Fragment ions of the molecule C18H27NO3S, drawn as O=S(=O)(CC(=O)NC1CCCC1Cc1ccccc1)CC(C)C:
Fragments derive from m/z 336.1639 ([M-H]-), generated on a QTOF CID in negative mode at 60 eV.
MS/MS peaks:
dominant (above 30% of base peak): 78.987 [CH3O2S-],63.963 [O2S-]
intermediate (5-30%): 77.978 [CH2O2S-],93.002 [C2H5O2S-]
